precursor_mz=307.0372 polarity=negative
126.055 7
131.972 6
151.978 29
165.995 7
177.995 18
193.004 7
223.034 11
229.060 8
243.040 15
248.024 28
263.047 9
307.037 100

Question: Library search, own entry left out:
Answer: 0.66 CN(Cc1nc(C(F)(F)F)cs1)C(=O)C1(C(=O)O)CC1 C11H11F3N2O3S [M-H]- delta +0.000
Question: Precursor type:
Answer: [M-H]-
Question: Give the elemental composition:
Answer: C11H11F3N2O3S
Question: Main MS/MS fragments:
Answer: 248.024 C9H7F3N2OS-, 243.040 C10H9F2N2OS-, 151.978 C4HF3NS-
Question: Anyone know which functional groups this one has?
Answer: carboxylic acid; amide; thiazole; trifluoromethyl
Question: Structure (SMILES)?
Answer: CN(Cc1nc(C(F)(F)F)cs1)C(=O)C1CC1C(=O)O
Question: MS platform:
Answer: Bruker timsTOF Pro 2
Question: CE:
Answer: 20 eV
Question: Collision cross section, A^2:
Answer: 172.1
